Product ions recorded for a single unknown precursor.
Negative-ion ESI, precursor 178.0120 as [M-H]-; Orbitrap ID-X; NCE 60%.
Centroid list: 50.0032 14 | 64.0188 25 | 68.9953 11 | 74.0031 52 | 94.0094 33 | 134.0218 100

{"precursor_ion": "C6H3F3NO2-", "formula": "C6H4F3NO2", "rdbe": "4", "smiles": "O=C(O)c1c[nH]c(C(F)(F)F)c1", "name": "5-(trifluoromethyl)-1H-pyrrole-3-carboxylic acid"}
